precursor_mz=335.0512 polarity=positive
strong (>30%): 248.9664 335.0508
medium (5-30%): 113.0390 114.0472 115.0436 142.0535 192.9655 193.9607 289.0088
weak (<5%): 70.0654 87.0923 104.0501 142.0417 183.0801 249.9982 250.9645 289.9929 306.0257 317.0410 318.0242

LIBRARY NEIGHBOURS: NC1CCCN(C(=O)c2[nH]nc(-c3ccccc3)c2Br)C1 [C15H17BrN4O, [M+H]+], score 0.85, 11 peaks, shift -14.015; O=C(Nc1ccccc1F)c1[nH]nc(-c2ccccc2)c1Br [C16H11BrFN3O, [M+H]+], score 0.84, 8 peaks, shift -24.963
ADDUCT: [M+H]+
FORMULA: C14H15BrN4O
PRECURSOR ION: C14H16BrN4O+
DIAGNOSTIC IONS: 70.0654 = pyrrolinium (proline/pyrrolidine immonium)
RDBE: 9
SMILES: NC1CCN(C(=O)c2[nH]nc(-c3ccccc3)c2Br)C1
INSTRUMENT: Bruker timsTOF Pro 2
COLLISION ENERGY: 20/40/60 eV combined
CCS: 167.0
